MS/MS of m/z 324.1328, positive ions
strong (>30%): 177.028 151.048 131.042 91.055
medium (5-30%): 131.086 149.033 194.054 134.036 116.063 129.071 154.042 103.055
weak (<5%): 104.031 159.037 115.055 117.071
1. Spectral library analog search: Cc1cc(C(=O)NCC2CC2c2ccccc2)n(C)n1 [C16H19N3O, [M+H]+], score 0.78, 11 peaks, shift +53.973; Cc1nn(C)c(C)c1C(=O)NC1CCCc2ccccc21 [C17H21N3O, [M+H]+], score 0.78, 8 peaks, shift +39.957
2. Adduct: [M+H]+
3. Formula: C16H16F3N3O
4. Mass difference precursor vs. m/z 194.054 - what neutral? C10H10
5. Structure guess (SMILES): Cn1ncc(C(F)(F)F)c1C(=O)NCC1(c2ccccc2)CC1
6. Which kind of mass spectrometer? Bruker timsTOF Pro 2
7. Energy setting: 40 eV
8. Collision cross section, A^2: 169.3
